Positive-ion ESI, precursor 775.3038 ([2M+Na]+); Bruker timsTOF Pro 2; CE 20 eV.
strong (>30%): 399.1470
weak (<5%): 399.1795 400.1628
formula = C18H24N4O3S
